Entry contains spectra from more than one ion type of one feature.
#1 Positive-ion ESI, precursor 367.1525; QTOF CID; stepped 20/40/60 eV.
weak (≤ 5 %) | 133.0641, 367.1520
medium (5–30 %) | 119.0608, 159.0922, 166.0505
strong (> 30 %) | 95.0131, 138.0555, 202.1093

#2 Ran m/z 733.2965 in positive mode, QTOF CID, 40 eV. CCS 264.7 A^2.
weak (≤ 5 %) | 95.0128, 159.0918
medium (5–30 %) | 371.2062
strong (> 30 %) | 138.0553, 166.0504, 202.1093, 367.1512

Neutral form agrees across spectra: 366.1452 from 367.1525 as [M+H]+, 366.1446 from 733.2965 as [2M+H]+.
Question: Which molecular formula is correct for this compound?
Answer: C18H18N6O3
Question: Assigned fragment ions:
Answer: from the [2M+H]+ precursor, 367.1512 C18H19N6O3+; 202.1093 C10H12N5+; 166.0504 C8H8NO3+; 138.0553 C7H8NO2+
Question: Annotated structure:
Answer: CC(NC(=O)c1ccco1)C(=O)Nc1cccc(-c2nnnn2C2CC2)c1
